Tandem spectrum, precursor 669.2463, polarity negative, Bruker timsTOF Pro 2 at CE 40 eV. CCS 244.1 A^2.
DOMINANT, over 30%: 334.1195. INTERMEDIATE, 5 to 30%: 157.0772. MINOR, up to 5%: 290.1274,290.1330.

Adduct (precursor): [2M-H]-. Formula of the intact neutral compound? C19H17N3O3. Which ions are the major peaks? 334.1195 C19H16N3O3-; 157.0772 C10H9N2-. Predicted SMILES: O=C(Cc1cnn(-c2ccccc2)c1)NCc1cccc(C(=O)O)c1.
